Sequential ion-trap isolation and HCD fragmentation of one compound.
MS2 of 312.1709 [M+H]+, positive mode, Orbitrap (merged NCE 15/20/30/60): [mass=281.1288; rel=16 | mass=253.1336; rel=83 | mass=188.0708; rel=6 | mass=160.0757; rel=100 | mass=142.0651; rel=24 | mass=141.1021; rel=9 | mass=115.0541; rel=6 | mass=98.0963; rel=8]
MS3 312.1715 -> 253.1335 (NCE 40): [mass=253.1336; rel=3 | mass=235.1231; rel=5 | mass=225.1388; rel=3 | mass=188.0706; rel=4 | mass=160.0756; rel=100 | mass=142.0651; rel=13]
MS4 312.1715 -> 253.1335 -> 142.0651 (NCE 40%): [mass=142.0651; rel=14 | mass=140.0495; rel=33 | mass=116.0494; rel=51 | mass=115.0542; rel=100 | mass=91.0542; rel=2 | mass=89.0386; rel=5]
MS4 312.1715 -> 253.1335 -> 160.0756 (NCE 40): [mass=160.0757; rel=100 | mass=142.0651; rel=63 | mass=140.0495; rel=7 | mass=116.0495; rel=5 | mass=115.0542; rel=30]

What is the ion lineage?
C18H22N3O2+ -(C2H5NO)-> C16H17N2O+ -(C6H9NO)-> C10H8N+
FORMULA: C18H21N3O2
SMILES: CNC(=O)C1(NC(=O)c2cc(C)c3ccccc3n2)CCCC1
